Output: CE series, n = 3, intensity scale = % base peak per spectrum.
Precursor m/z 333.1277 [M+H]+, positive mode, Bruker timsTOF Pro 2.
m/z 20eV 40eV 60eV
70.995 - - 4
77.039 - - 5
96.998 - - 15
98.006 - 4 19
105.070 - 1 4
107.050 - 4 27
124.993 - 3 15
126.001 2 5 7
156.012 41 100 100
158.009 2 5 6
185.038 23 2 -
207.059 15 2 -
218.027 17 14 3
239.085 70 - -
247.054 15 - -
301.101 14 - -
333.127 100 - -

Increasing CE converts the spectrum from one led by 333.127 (C17H21N2O3S+) to one led by 156.012 (C6H6NO2S+).
Molecular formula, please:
C17H20N2O3S
Top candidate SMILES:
c1(OC2CCN(C(=O)c3csc(COC)n3)CC2)ccccc1
